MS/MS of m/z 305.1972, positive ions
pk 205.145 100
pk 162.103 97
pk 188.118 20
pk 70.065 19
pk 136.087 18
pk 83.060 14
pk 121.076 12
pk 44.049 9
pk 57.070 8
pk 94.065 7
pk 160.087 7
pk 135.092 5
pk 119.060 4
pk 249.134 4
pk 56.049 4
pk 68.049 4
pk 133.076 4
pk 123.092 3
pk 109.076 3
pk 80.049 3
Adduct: [M+H]+
Candidate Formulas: C16H24N4O2 (0.0 ppm), C16H32OS2 (+1.5 ppm), C9H24N10S (-2.3 ppm), C11H24F4N4O (+4.3 ppm), C15H28O6 (+4.4 ppm); 7 CHNOPSFCl formulas within 5 ppm
Formula: C16H24N4O2
Precursor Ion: C16H25N4O2+
Fragments: 205.145 C11H17N4+; 188.118 C11H14N3+; 162.103 C9H12N3+; 136.087 C7H10N3+; 70.065 C4H8N+
Diagnostic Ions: 57.070 = butyl cation
Smiles: CC(C)(C)OC(=O)N1CCN(c2ccc(C3CC3)nn2)CC1
Instrument: Orbitrap ID-X
Collision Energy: NCE 60%
